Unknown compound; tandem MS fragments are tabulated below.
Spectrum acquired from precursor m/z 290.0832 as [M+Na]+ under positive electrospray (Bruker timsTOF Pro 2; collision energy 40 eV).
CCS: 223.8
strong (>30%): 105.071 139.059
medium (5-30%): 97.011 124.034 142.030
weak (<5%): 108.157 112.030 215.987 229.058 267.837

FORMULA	C13H17NO3S
SMILES	Cc1cc(C(C)NC(=O)C2CC2C(=O)O)c(C)s1
